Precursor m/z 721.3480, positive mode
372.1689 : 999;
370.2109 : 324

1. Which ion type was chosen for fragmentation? [2M+Na]+
2. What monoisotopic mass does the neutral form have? 349.1790
3. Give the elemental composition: C21H23N3O2
4. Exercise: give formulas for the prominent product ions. 372.1689 C21H23N3NaO2+
5. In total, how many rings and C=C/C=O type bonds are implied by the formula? 12
6. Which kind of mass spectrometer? Bruker timsTOF Pro 2
7. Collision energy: 20/40/60 eV combined
8. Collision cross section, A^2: 264.1
